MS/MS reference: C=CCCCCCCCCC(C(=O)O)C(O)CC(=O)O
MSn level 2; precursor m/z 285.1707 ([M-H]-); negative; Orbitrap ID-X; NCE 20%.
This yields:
* 41.0032/2% C2HO-
* 43.0188/6% C2H3O-
* 87.0088/11% C3H3O3-
* 181.1598/11% C12H21O-
* 197.1544/11% C12H21O2-
* 223.1698/100% C14H23O2-
* 285.1696/19% C15H25O5-
